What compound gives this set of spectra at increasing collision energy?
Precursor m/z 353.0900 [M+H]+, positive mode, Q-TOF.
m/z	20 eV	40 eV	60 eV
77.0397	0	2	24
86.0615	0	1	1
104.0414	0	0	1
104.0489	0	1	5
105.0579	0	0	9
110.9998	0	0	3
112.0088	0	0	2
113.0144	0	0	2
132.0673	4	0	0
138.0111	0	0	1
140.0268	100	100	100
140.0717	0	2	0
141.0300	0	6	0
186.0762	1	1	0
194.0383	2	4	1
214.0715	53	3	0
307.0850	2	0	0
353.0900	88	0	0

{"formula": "C16H17ClN2O5", "smiles": "O=C(O)C1CN(C(=O)C2CC(=O)N(c3ccccc3Cl)C2)CCO1"}
